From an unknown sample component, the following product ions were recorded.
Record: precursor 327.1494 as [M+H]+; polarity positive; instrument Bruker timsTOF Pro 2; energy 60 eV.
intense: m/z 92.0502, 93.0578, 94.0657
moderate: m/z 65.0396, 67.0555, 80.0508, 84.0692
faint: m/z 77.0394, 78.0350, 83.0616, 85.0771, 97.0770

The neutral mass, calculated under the [M+H]+ assumption, is 327.1494 - 1.0073 = 326.1421 Da.
Accurate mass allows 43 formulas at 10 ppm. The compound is C14H22N4O3S (+2.6 ppm, 6 rings plus double bonds).
Key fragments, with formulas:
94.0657 C6H8N+, loss of C8H15N3O3S
93.0578 C6H7N+, loss of C8H16N3O3S
92.0502 C6H6N+, loss of C8H17N3O3S
80.0508 C5H6N+, loss of C9H17N3O3S
65.0396 C5H5+, loss of C9H18N4O3S
Fragment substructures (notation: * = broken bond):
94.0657 *Cc1cccnc1
93.0578 *Cc1cccnc1
92.0502 *Cc1cccnc1
80.0508 *c1cccnc1
Everything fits CCS(=O)(=O)NCC(=O)N1CCN(Cc2cccnc2)CC1, a C14H22N4O3S molecule.
